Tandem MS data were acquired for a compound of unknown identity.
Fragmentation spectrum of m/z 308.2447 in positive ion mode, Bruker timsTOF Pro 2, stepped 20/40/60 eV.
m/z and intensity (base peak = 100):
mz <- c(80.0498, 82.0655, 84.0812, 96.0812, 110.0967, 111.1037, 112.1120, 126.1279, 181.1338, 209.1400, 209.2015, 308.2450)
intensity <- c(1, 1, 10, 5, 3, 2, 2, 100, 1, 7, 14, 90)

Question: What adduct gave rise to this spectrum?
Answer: [M+H]+
Question: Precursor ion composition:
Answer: C16H30N5O+
Question: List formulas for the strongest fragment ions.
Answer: 209.2015 C13H25N2+, 209.1400 C10H17N4O+, 126.1279 C8H16N+, 110.0967 C7H12N+, 96.0812 C6H10N+, 84.0812 C5H10N+
Question: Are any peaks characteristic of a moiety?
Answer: 84.0812 = tetrahydropyridinium (piperidine type)
Question: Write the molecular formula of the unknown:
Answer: C16H29N5O
Question: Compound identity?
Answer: (1-{1-[2-(4-methylpiperidin-1-yl)ethyl]piperidin-3-yl}-1H-1,2,3-triazol-4-yl)methanol
Question: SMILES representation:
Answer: CC1CCN(CCN2CCCC(n3cc(CO)nn3)C2)CC1
